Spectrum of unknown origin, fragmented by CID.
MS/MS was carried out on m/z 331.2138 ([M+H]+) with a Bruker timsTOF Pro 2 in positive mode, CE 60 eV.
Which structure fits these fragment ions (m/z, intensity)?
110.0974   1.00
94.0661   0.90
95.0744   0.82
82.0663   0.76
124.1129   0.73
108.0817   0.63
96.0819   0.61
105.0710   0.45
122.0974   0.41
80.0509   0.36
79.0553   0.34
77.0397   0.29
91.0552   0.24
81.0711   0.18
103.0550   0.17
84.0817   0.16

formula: C18H26N4O2
smiles: Cc1ccc(C)c(OCCN2CCCC(O)(Cn3ccnn3)C2)c1
